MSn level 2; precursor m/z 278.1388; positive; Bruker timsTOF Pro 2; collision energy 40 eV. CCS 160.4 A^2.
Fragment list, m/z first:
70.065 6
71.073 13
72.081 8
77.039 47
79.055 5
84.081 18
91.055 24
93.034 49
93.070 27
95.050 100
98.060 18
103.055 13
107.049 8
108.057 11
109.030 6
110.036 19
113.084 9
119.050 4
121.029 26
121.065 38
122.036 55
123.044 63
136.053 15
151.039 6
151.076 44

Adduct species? [M+H-NH3]+
Best-fit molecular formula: C15H22N2O4
Q: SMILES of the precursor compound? CCOc1ccccc1OCC(=O)NCC(C)(C)C(N)=O
Compound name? 3-[2-(2-ethoxyphenoxy)acetamido]-2,2-dimethylpropanamide
